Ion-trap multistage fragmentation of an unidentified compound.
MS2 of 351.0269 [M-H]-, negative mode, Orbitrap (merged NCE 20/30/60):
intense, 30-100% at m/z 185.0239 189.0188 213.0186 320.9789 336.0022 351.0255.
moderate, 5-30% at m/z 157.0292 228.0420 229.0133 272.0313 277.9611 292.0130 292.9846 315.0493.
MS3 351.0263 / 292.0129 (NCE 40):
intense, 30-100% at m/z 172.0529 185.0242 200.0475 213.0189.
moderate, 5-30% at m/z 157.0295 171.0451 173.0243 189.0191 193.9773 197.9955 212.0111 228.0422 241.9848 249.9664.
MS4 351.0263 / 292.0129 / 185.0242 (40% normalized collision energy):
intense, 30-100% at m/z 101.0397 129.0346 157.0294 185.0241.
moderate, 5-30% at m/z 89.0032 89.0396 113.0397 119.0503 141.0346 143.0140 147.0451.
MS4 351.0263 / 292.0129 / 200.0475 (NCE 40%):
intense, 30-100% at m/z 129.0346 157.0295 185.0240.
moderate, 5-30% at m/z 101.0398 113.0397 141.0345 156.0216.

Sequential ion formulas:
C16H12ClO7-, minus C2H3O2 gives C14H9ClO5-, minus C3H4ClO2 gives C11H5O3-
C16H12ClO7-, minus C2H3O2 gives C14H9ClO5-, minus C2HClO2 gives C12H8O3-
What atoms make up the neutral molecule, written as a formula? C16H13ClO7. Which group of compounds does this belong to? Phenylpropanoids and polyketides > Isocoumarins and derivatives. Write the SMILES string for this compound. COC1=C(Cl)C(C)(O)c2c(oc(=O)c3c(O)cc(OC)cc23)C1=O. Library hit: (1R)-2-chloro-1,7-dihydroxy-3,9-dimethoxy-1-methylbenzo[c]chromene-4,6-dione. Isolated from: Rhizopycnis vagum.
